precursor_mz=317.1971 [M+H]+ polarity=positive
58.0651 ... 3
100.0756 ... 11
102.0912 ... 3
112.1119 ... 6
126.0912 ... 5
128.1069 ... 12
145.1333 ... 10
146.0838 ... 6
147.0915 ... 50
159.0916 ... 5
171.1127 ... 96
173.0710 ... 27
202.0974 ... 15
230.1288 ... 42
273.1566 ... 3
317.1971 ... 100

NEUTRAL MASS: 316.1899
CANDIDATE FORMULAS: C17H24N4O2 (-0.3 ppm), C14H28ClF3N2 (+1.6 ppm), C12H25ClN8 (+2.4 ppm); 12 CHNOPSFCl formulas within 5 ppm
FORMULA: C17H24N4O2
PRECURSOR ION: C17H25N4O2+
DIAGNOSTIC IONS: 100.0756 = methylene-morpholinium
SMILES: Cn1cc(NC(=O)NCCCN2CCOCC2)c2ccccc21
INSTRUMENT: Orbitrap ID-X
COLLISION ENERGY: stepped or merged NCE 20/30/60
